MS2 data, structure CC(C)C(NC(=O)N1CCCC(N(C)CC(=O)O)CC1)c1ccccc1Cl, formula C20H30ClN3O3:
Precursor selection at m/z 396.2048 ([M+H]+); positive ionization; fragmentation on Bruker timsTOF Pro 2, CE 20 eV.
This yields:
**+++ [over 30%]** 98.0968 [C6H12N+]; 307.1575 [C17H24ClN2O+]; 396.2054 [C20H31ClN3O3+]
**++ [5 to 30%]** 141.1026 [C7H13N2O+]; 230.1502 [C10H20N3O3+]
**+ [up to 5%]** 167.0621 [C10H12Cl+]; 185.1290 [C9H17N2O2+]
